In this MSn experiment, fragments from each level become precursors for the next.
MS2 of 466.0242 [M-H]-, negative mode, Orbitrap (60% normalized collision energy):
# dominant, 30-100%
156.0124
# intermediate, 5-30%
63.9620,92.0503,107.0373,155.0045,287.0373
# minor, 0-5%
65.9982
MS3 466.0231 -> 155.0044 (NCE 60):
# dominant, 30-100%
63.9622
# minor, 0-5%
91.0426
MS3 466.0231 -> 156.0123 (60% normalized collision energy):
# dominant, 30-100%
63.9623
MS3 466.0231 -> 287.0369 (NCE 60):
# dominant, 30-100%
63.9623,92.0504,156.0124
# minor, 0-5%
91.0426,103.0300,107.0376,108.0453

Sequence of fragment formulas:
C20H12ClF3N3O3S- -(C14H6ClF3N2O)-> C6H6NO2S-
What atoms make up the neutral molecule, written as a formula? C20H13ClF3N3O3S. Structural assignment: c1cc(N)ccc1S(=O)(=O)Nc1ccc(Oc2ccc(Cl)c(C(F)(F)F)c2)c(C#N)c1. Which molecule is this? Lp-PLA2-IN-3.
